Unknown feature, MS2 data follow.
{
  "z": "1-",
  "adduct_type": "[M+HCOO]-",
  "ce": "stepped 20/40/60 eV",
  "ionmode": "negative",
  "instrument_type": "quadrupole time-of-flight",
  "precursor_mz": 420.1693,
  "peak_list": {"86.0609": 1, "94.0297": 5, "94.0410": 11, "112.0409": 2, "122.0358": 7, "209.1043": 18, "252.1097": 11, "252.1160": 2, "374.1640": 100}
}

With [M+HCOO]- as the ion type, we get M = 420.1693 - 44.9982 = 375.1711.
Formula: C18H22FN5O3, +1.1 ppm, RDBE 10 (one of 71 candidates at 10 ppm).
Identify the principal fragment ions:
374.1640 C18H21FN5O3-, loss of formic acid from the adduct (CH2O2)
252.1097 C10H14N5O3-, loss of C9H9FO2
209.1043 C9H13N4O2-, loss of C10H10FNO3
122.0358 C5H4N3O-, loss of C14H19FN2O4
94.0410 C4H4N3-, loss of C15H19FN2O5
94.0297 C5H4NO-, loss of C14H19FN4O4
Cleaved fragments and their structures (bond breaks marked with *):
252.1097 *NC(=O)Nc1ccn(CC(=O)N2CCOCC2)n1
209.1043 *Nc1ccn(CC(=O)N2CCOCC2)n1
94.0410 *Cn1ccc(N*)n1
The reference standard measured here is 1-[2-(3-fluorophenyl)ethyl]-3-{1-[2-(morpholin-4-yl)-2-oxoethyl]-1H-pyrazol-3-yl}urea, C18H22FN5O3, O=C(NCCc1cccc(F)c1)Nc1ccn(CC(=O)N2CCOCC2)n1.
